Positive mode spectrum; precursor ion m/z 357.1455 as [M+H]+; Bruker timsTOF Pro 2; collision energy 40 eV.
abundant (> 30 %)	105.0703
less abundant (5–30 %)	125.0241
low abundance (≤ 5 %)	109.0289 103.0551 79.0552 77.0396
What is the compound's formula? C19H20N2O5. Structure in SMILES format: c1(CN2CC(C(=O)NCc3ccc(C(=O)O)o3)CC2=O)ccc(C)cc1.
